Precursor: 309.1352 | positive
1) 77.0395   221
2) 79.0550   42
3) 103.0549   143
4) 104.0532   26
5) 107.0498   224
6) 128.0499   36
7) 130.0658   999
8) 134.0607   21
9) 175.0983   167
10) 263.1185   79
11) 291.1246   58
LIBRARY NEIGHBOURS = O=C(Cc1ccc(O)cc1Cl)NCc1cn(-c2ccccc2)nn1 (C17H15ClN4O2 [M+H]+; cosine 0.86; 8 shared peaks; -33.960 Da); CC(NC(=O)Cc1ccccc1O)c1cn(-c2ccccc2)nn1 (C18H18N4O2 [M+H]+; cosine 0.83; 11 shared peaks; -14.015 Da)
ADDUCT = [M+H]+
FORMULA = C17H16N4O2
PRECURSOR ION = C17H17N4O2+
FRAGMENTS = 291.1246 C17H15N4O+; 175.0983 C9H11N4+; 130.0658 C9H8N+; 128.0499 C9H6N+; 107.0498 C7H7O+; 103.0549 C8H7+; 79.0550 C6H7+; 77.0395 C6H5+
NEUTRAL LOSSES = H2O (water) to 291.1246
DIAGNOSTIC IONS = 77.0395 = phenyl
SMILES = O=C(Cc1ccccc1O)NCc1cn(-c2ccccc2)nn1
INSTRUMENT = Bruker timsTOF Pro 2
COLLISION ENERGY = 20/40/60 eV combined
CCS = 176.6
